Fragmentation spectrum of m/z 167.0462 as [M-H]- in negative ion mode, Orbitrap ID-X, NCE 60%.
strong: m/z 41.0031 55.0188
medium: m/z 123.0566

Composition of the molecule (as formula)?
C7H8N2O3
Elemental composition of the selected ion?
C7H7N2O3-
MS2 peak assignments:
123.0566 C6H7N2O-
Any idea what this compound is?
5,6-dimethyl-3-oxo-2,3-dihydropyridazine-4-carboxylic acid
Candidate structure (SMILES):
Cc1n[nH]c(=O)c(C(=O)O)c1C
